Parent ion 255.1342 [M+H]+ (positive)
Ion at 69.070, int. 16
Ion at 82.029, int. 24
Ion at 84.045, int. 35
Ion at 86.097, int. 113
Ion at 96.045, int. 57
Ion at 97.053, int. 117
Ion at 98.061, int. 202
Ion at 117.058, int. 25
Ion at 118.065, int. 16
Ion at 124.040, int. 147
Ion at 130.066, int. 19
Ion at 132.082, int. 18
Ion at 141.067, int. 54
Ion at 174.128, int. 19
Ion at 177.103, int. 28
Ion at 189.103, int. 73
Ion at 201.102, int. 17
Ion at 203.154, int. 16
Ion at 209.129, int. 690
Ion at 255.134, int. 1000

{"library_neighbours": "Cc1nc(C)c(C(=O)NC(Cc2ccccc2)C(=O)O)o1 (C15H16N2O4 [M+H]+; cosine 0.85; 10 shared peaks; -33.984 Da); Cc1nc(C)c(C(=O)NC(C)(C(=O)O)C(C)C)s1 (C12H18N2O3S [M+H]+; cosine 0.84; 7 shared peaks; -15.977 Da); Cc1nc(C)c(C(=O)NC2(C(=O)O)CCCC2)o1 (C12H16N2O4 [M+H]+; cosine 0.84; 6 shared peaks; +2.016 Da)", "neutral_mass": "254.1267", "candidate_formulas": "C12H18N2O4 (+1.0 ppm), C7H19ClN6O2 (+4.4 ppm), C10H23FN2S2 (-6.9 ppm); 15 CHNOPSFCl formulas within 10 ppm", "formula": "C12H18N2O4", "fragments": "209.129 C11H17N2O2+, 124.040 C6H6NO2+, 98.061 C5H8NO+, 97.053 C5H7NO+, 86.097 C5H12N+", "smiles": "Cc1nc(C)c(C(=O)NC(C(=O)O)C(C)(C)C)o1", "instrument": "Bruker timsTOF Pro 2", "collision_energy": "20/40/60 eV combined", "ccs": "165.6"}
